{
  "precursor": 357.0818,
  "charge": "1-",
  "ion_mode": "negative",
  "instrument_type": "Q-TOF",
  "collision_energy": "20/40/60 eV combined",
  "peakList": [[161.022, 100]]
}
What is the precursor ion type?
[M+HCOO]-
Neutral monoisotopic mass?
312.0834
Candidate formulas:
C13H11F3N4O2 (+0.6 ppm), C16H10F2N4O (+4.3 ppm), C10H13ClN8O2 (-4.5 ppm), C9H17ClF4N2O3 (-8.9 ppm), C11H19ClFN2O3P (+9.7 ppm); 62 CHNOPSFCl formulas within 10 ppm
Which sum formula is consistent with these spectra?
C13H11F3N4O2
Which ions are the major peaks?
161.022 C7H4F3O-
Record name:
1-{2-hydroxy-3-[2-(trifluoromethyl)phenoxy]propyl}-1H-1,2,4-triazole-3-carbonitrile
Any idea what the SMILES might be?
N#Cc1ncn(CC(O)COc2ccccc2C(F)(F)F)n1
